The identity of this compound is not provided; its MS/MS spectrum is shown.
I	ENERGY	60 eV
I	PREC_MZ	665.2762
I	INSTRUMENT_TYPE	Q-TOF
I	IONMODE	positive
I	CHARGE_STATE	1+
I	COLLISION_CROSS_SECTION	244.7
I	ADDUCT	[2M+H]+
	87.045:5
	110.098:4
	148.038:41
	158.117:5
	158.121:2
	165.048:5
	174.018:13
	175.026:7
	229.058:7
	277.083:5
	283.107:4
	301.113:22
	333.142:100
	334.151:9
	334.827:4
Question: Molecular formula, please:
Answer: C15H19F3N2O3
Question: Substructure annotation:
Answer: amide; methoxy; pyridine; morpholine; trifluoromethyl
Question: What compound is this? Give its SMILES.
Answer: COCC1CN(C(=O)c2ccncc2C(F)(F)F)CC(C)(C)O1
